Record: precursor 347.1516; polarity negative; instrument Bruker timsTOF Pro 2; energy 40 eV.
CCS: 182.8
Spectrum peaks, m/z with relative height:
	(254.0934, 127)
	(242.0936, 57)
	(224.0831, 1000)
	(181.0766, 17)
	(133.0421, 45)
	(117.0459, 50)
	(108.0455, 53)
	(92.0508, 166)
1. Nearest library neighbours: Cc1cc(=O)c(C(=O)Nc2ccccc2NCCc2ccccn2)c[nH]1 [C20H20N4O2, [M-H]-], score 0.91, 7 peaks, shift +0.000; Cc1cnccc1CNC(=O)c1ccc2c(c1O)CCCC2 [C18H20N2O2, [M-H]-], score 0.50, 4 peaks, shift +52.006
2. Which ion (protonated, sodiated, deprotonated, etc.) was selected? [M-H]-
3. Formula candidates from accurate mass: C20H20N4O2 (+0.7 ppm), C10H27ClFN6O2P (-4.9 ppm), C15H18F2N8 (-9.7 ppm); 62 CHNOPSFCl formulas within 10 ppm
4. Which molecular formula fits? C20H20N4O2
5. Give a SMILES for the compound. Cc1ccc(C(=O)Nc2ccccc2NCCc2ccccn2)c(=O)[nH]1
